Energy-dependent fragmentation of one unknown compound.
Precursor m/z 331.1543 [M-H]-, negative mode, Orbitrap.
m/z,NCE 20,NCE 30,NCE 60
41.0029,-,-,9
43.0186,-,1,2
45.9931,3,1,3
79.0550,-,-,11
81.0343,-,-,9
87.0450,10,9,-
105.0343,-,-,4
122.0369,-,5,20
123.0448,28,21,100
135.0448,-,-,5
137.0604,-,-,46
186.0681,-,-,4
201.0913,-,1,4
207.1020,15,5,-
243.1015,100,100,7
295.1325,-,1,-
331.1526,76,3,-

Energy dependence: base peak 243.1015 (C15H15O3-) at low CE -> 123.0448 (C7H7O2-) at high CE.
1. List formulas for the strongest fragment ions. 243.1015 C15H15O3-, 207.1020 C12H15O3-, 137.0604 C8H9O2-, 123.0448 C7H7O2-, 122.0369 C7H6O2-, 79.0550 C6H7-
2. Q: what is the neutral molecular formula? C19H24O5
3. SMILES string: c1(O)cc(C)cc(Oc2cc(C)c(CC(O)C(C)(C)O)c(O)c2)c1
